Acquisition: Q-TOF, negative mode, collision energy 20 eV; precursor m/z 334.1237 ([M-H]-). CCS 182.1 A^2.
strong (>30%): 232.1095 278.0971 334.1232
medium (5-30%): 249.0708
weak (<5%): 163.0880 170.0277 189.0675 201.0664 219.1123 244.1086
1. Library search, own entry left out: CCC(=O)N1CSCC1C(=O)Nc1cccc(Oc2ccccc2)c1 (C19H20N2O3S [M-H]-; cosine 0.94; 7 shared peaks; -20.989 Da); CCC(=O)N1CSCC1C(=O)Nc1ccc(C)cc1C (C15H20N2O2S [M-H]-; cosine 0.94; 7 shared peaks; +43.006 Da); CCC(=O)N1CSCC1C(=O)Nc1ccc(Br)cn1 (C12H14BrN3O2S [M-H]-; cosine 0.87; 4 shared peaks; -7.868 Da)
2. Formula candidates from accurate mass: C16H21N3O3S (+1.8 ppm), C14H23F2N3S2 (+2.5 ppm), C14H26NO4PS (-3.1 ppm), C9H15F6N7 (+5.0 ppm); 59 CHNOPSFCl formulas within 10 ppm
3. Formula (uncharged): C16H21N3O3S
4. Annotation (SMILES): CCC(=O)N1CSCC1C(=O)Nc1cc(NC(C)=O)ccc1C
5. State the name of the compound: N-(5-acetamido-2-methylphenyl)-3-propanoyl-1,3-thiazolidine-4-carboxamide
